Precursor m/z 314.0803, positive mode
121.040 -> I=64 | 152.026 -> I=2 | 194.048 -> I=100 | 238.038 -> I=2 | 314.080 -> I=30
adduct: [M+H]+
neutral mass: 313.0730
candidate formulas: C15H12ClN5O (0.0 ppm), C13H8FN7O2 (+2.1 ppm), C13H16NO6P (+4.8 ppm); 29 CHNOPSFCl formulas within 5 ppm
formula: C15H12ClN5O
fragments: 194.048 C9H9ClN3+; 121.040 C6H5N2O+
groups: amide, benzene ring, pyridine, aryl chloride
smiles: Cc1nc(C(=O)Nc2cccnc2)nn1-c1cccc(Cl)c1
instrument: Orbitrap ID-X
collision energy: NCE 30
